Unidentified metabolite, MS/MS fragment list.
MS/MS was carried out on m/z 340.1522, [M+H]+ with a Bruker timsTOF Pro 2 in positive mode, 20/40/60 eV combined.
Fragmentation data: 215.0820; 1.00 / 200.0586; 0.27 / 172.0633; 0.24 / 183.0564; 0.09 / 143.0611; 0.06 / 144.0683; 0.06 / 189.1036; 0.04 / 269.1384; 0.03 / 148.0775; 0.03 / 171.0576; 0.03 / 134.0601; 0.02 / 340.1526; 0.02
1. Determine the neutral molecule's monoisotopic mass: 339.1444
2. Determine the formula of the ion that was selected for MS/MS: C16H18N7O2+
3. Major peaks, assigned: 215.0820 C12H11N2O2+, 183.0564 C11H7N2O+, 143.0611 C9H7N2+
4. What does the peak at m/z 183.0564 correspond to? C11H7N2O+
5. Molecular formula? C16H17N7O2
6. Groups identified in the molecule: amide; methoxy; benzene ring; pyrazole
7. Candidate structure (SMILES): COc1ccccc1-n1ncc(C(=O)NC2(c3nnn[nH]3)CC2)c1C
8. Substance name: 1-(2-methoxyphenyl)-5-methyl-N-[1-(1H-1,2,3,4-tetrazol-5-yl)cyclopropyl]-1H-pyrazole-4-carboxamide
